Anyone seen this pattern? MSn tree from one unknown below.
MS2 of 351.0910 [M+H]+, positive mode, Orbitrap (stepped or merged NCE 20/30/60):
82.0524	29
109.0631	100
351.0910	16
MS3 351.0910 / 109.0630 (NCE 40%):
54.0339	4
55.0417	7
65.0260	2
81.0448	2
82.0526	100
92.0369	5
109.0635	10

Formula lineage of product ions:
C18H15N4O2S+, minus C13H8NO2S gives C5H7N3+
Formula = C18H14N4O2S
Class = Benzenoids > Benzene and substituted derivatives > Biphenyls and derivatives
Smiles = N#Cc1ccc(-c2ccc(S(=O)(=O)Nc3cccc(N)n3)cc2)cc1
